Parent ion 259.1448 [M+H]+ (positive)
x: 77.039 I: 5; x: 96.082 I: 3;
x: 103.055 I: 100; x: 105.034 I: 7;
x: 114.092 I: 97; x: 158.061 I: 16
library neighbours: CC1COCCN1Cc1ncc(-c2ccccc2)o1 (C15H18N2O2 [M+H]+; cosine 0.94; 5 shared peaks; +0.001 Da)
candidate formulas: C15H18N2O2 (+2.7 ppm), C12H22ClF3 (+5.1 ppm), C10H19ClN6 (+6.0 ppm); 13 CHNOPSFCl formulas within 10 ppm
formula: C15H18N2O2
fragments: 158.061 C10H8NO+, 114.092 C6H12NO+, 96.082 C6H10N+, 77.039 C6H5+
diagnostic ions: 77.039 = phenyl
smiles: OC1CCN(Cc2ncc(-c3ccccc3)o2)CC1
name: 1-[(5-phenyl-1,3-oxazol-2-yl)methyl]piperidin-4-ol
instrument: Bruker timsTOF Pro 2
collision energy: 40 eV
ccs: 164.5
